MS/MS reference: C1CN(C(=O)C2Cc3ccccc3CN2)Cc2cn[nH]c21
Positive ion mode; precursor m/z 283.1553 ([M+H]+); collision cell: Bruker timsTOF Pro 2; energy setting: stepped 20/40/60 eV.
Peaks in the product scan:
Dominant (over 30%)	130.0659 132.0814
Intermediate (5 to 30%)	115.0551 117.0580 124.0875 283.1558
Minor (up to 5%)	105.0707
